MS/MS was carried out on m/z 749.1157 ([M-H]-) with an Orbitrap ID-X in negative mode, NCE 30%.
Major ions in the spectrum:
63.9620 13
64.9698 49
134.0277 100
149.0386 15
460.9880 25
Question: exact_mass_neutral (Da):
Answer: 750.1228
Question: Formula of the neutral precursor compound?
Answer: C33H31Cl2F3N6O3S2
Question: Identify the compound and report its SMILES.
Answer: O=C(NN1CCCCC1)c1nn(-c2ccc(Cl)cc2Cl)c(-c2ccc(C#Cc3ccc(C(F)(F)F)cc3)s2)c1CNS(=O)(=O)N1CCCC1
Question: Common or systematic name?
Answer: CB1-IN-1
